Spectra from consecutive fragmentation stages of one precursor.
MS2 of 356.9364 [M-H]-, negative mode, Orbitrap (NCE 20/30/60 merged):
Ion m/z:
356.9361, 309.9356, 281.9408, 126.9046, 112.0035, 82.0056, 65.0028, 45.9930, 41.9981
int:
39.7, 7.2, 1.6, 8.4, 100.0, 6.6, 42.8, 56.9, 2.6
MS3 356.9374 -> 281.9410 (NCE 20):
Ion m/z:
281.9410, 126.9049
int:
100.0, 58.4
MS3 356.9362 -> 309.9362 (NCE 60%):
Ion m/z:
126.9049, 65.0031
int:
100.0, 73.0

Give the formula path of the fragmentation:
C11H6IN2O4- -(CHNO3)-> C10H5INO-
C11H6IN2O4- -(HNO2)-> C11H5INO2-
1. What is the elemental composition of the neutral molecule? C11H7IN2O4
2. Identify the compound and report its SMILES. c1(NC(=O)c2ccc([N+](=O)[O-])o2)ccc(I)cc1
